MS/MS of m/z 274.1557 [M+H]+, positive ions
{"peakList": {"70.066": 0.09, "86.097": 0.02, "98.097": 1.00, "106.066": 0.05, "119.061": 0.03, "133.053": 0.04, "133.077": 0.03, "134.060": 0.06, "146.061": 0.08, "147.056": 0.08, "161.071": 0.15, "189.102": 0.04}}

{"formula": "C15H19N3O2", "precursor_ion": "C15H20N3O2+", "smiles": "CCN(CC(=O)Nc1ccc2c(c1)CC(=O)N2)C1CC1", "instrument": "Bruker timsTOF Pro 2", "collision_energy": "40 eV", "ccs": "172.0"}
